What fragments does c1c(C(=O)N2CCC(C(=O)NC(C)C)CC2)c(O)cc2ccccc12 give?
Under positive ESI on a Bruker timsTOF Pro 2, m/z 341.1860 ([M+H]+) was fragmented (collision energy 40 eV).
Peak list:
171.1499:15[C9H19N2O+] 171.0447:100[C11H7O2+] 143.0498:6[C10H7O+] 115.0545:21[C9H7+] 112.0761:41[C6H10NO+] 84.0808:7[C5H10N+]
